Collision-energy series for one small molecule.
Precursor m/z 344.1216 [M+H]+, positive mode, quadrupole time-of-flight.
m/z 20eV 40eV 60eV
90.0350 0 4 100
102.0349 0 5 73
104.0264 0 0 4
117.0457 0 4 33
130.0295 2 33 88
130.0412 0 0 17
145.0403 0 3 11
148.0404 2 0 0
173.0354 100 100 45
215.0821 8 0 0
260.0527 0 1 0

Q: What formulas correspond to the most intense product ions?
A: 173.0354 C9H5N2O2+
Q: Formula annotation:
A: C18H15F2N3O2
Q: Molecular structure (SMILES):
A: CC(C)c1noc(-c2ccccc2C(=O)Nc2ccc(F)cc2F)n1
